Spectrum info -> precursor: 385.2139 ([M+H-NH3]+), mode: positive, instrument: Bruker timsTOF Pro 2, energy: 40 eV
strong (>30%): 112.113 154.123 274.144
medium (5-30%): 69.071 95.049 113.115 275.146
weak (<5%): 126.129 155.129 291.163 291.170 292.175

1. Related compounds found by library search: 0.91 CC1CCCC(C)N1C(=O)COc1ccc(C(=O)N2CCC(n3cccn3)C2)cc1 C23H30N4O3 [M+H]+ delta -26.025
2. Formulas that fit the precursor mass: C19H32FN3O5 (+1.4 ppm), C22H32ClN5 (-3.6 ppm), C22H31N3O4 (+4.3 ppm), C19H35ClF3NO2 (+5.8 ppm), C21H37Cl2N3 (-8.2 ppm); 57 CHNOPSFCl formulas within 10 ppm
3. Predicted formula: C22H31N3O4
4. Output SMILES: C1CCC1(CC(N)=O)NC(=O)c1ccc(OCC(=O)N2C(C)CCCC2C)cc1
